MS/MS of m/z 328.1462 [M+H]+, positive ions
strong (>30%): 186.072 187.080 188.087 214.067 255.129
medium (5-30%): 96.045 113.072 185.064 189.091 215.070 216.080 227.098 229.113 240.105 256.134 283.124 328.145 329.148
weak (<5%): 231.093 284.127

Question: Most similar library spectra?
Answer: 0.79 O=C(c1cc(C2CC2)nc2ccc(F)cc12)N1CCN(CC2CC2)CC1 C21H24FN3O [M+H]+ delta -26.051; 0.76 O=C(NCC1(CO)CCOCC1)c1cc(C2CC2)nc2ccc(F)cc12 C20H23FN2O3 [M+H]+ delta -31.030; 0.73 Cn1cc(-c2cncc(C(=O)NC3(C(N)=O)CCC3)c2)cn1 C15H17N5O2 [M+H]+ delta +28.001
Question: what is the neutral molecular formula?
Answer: C18H18FN3O2
Question: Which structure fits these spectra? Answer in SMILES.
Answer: NC(=O)C1CCCN1C(=O)c1cc(C2CC2)nc2ccc(F)cc12
Question: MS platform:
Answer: Bruker timsTOF Pro 2
Question: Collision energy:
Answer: 40 eV
Question: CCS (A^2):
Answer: 177.3
